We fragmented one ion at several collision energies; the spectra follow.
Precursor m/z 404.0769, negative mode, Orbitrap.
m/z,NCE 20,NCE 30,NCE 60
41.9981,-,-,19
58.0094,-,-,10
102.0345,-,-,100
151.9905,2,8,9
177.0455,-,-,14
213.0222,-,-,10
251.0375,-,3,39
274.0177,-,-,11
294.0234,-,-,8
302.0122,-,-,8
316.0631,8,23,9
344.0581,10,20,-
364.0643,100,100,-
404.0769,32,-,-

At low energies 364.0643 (C20H12ClFN3O-) dominates the spectrum; 102.0345 (C7H4N-) does so at high energies.
adduct	[M-H]-
fragments	364.0643 C20H12ClFN3O-, 344.0581 C20H11ClN3O-, 316.0631 C19H11ClN3-, 274.0177 C16H5ClN3-, 251.0375 C15H8ClN2-, 177.0455 C12H5N2-, 102.0345 C7H4N-, 41.9981 CNO-
formula	C20H15ClF3N3O
smiles	N#Cc1ccc(C2(C3CC3)c3cc(Cl)ccc3NC(=O)N2CC(F)(F)F)cc1
